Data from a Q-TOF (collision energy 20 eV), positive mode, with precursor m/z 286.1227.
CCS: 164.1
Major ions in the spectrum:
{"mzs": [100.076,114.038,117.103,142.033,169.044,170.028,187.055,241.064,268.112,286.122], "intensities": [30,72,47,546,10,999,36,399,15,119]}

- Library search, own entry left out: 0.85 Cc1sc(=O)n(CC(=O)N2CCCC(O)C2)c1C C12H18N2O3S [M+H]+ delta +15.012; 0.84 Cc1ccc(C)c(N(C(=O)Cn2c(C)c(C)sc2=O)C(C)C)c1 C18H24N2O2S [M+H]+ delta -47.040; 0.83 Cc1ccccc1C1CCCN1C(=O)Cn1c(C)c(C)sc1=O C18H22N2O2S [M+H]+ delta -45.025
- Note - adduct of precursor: [M+H]+
- Candidate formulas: C12H17ClFN5 (-0.8 ppm), C12H19N3O3S (+2.5 ppm), C10H21F2N3S2 (+3.3 ppm), C8H19N3O8 (-6.3 ppm), C12H22ClF2NS (+8.7 ppm); 28 CHNOPSFCl formulas within 10 ppm
- Elemental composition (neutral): C12H19N3O3S
- Fragmentation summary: 241.064 C10H13N2O3S+; 187.055 C7H11N2O2S+; 170.028 C7H8NO2S+; 142.033 C6H8NOS+; 117.103 C5H13N2O+; 114.038 C5H8NS+
- Give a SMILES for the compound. Cc1sc(=O)n(CC(=O)NCCC(=O)N(C)C)c1C
